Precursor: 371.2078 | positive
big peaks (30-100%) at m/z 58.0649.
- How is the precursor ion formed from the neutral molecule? [M+H]+
- Write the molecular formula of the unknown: C20H26N4O3
- Assign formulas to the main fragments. 58.0649 C3H8N+
- Hydrogen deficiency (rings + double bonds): 10
- Which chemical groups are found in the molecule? amide; tertiary amine; benzene ring; pyridine
- Give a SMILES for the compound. O=C(CCN(C)C)Nc1ccc(NC(=O)c2cc(C(C)C)[nH]c(=O)c2)cc1
- Which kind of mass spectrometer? Orbitrap ID-X
- Energy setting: NCE 30%
